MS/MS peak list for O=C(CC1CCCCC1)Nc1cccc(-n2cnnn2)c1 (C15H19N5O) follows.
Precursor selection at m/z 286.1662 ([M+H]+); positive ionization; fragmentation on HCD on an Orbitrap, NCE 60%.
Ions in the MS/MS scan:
                      m/z    Relative intensity [%]
===================================================
                  55.0540                       100
                  80.0491                        12
                  91.0538                        12
                  92.0491                        12
                  97.1008                        26
                 107.0600                        24
                 131.0853                        10
                 134.0709                        64
